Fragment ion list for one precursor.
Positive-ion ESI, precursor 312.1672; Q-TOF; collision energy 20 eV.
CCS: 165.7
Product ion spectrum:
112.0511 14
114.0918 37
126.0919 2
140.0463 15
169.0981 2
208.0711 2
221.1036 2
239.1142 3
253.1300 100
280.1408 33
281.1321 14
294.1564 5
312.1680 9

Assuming [M+H]+, subtracting the adduct gives 312.1672 - 1.0073 = 311.1599 Da for the neutral.
We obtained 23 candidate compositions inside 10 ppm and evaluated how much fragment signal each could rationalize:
C13H21N5O4 +1.8 ppm, 94%
C11H23F2N5OS +2.5 ppm, 94%
C11H18FN9O -6.1 ppm, 86%
C12H24F2N3O2P +8.0 ppm, 93%
C11H20F3N5O2 +9.7 ppm, 93%
Candidate C13H21N5O4 preferred (+1.8 ppm, RDBE 6); candidates such as C11H23F2N5OS achieve the same coverage only with more heteroatom kinds.
Annotated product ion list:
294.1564 C13H20N5O3+, loss of water (H2O)
280.1408 C12H18N5O3+, loss of methanol (CH4O)
253.1300 C11H17N4O3+, loss of C2H5NO
140.0463 C5H6N3O2+, loss of C8H16N2O2
114.0918 C6H12NO+, loss of C7H10N4O3
112.0511 C4H6N3O+, loss of C9H16N2O3
Fragmentation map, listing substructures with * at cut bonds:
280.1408 *CC1(C(=O)NC)CCCN1C(=O)Cn1ncn(C)c1=O
253.1300 *C1(COC)CCCN1C(=O)Cn1ncn(C)c1=O
140.0463 *C(=O)Cn1ncn(C)c1=O
114.0918 *N1CCCC1(*)COC
Solution: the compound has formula C13H21N5O4 and SMILES CNC(=O)C1(COC)CCCN1C(=O)Cn1ncn(C)c1=O.
